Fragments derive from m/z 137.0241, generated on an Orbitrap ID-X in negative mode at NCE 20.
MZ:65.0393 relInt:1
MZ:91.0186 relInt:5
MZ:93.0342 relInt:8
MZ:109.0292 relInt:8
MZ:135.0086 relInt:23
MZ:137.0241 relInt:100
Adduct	[M-H]-
Neutral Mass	138.0317
Formula	C7H6O3
Rdbe	5
Class	Carbonyl compounds
Name	2,4-DIHYDROXYBENZALDEHYDE
Smiles	O=Cc1ccc(O)cc1O
